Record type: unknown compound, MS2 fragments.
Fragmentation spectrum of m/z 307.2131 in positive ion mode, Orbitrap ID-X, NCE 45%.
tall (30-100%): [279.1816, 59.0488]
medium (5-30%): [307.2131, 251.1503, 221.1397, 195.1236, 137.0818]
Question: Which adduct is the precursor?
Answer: [M+H]+
Question: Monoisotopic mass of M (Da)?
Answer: 306.2056
Question: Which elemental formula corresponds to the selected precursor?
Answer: C16H27N4O2+
Question: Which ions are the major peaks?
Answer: 279.1816 C14H23N4O2+, 251.1503 C12H19N4O2+, 221.1397 C11H17N4O+, 195.1236 C9H15N4O+, 137.0818 C6H9N4+, 59.0488 C3H7O+
Question: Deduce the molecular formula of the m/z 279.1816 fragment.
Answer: C14H23N4O2+
Question: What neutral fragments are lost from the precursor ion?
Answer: C2H4 (ethylene) to 279.1816
Question: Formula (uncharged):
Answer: C16H26N4O2
Question: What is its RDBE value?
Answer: 6
Question: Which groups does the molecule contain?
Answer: methoxy; morpholine
Question: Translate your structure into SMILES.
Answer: N1(c2nnc(C3CCC3)n2CCOC)CCOC2(CCC2)C1
